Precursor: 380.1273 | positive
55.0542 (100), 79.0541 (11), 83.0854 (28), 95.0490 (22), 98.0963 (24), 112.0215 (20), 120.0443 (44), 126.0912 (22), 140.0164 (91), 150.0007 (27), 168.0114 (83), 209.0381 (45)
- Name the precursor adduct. [M+H]+
- Neutral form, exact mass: 379.1202
- Write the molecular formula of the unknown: C17H21N3O5S
- Top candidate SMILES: COC(=O)CN1N=C(C(=O)N2CCCCCC2)S(=O)(=O)c2ccccc21
- Can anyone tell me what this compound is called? METHYL [3-(1-AZEPANYLCARBONYL)-4,4-DIOXIDO-1H-4,1,2-BENZOTHIADIAZIN-1-YL]ACETATE
- Instrument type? Orbitrap ID-X
- Which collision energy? 60% (normalized)
